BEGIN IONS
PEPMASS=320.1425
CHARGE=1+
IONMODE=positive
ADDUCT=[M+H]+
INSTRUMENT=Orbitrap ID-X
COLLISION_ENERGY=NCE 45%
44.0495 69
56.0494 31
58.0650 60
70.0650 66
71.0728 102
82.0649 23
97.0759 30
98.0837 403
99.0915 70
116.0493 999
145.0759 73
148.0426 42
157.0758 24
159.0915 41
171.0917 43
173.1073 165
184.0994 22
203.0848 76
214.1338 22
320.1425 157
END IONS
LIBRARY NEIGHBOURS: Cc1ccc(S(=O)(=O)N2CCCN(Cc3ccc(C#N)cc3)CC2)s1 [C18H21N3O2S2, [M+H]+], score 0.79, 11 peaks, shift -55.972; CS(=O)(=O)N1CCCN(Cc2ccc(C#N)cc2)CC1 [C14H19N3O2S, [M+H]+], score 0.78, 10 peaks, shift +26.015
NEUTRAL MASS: 319.1354
FORMULA: C16H21N3O2S
PRECURSOR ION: C16H22N3O2S+
SMILES: N#Cc1cccc(CN2CCCN(S(=O)(=O)C3CC3)CC2)c1
